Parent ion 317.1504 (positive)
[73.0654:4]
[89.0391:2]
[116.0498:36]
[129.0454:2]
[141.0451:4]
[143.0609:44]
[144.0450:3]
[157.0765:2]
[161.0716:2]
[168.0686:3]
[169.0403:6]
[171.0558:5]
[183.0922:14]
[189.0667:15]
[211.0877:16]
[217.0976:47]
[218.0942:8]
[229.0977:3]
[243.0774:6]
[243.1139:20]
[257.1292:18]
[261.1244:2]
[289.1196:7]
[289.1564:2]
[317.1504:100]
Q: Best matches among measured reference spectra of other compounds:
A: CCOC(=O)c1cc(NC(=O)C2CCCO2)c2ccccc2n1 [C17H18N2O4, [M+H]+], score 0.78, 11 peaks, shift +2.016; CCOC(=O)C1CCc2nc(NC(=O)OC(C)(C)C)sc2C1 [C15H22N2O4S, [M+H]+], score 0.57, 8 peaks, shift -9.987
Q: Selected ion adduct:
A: [M+H]+
Q: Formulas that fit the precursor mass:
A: C17H20N2O4 (+2.6 ppm), C15H22F2N2OS (+3.3 ppm), C12H21ClN6O2 (+5.3 ppm); 45 CHNOPSFCl formulas within 10 ppm
Q: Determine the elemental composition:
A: C17H20N2O4
Q: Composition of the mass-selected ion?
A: C17H21N2O4+
Q: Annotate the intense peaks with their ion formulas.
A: 257.1292 C15H17N2O2+, 243.1139 C14H15N2O2+, 217.0976 C12H13N2O2+, 211.0877 C13H11N2O+, 143.0609 C9H7N2+
Q: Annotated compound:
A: ethyl 4-(2-methoxybutanamido)quinoline-2-carboxylate
Q: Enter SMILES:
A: CCOC(=O)c1cc(NC(=O)C(CC)OC)c2ccccc2n1
Q: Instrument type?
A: Bruker timsTOF Pro 2
Q: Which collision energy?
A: 20/40/60 eV combined
Q: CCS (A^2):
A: 175.3
